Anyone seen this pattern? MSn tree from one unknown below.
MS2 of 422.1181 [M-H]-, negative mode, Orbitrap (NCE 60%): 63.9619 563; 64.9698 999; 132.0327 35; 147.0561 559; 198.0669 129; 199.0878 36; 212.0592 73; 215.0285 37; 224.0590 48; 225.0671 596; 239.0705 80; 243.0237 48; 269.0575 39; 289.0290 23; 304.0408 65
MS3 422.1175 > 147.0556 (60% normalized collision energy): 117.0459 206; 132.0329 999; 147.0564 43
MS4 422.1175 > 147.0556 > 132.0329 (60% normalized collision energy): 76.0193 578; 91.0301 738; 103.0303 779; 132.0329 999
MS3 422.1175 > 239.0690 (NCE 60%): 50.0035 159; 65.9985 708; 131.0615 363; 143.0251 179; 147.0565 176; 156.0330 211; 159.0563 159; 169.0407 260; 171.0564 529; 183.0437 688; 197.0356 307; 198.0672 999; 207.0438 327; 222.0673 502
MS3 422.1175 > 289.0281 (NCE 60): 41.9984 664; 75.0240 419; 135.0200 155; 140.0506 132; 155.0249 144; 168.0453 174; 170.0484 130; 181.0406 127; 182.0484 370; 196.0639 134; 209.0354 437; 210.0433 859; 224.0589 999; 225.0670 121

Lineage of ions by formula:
C22H20N3O4S- -(C9H11N)-> C13H9N2O4S-
Formula	C22H21N3O4S
Smiles	Cc1ccc(CNS(=O)(=O)c2ccc3c(c2)C(=O)N(C)c2ncccc2O3)cc1C
